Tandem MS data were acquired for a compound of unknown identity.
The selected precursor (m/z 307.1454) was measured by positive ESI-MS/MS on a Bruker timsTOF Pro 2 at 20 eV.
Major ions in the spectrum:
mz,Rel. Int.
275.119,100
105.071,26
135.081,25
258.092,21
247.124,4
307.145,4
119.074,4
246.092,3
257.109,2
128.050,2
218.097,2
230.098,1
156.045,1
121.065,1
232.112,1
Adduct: [M+H]+
Neutral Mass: 306.1368
Precursor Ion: C19H19N2O2+
Fragments: 275.119 C18H15N2O+; 258.092 C18H12NO+; 247.124 C17H15N2+; 135.081 C9H11O+; 105.071 C8H9+
Neutral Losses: CH4O (methanol) to 275.119
Formula: C19H18N2O2
Rdbe: 12
Groups: amide; methoxy; benzene ring; pyridine
Smiles: COCc1cccc(CNC(=O)c2nccc3ccccc23)c1
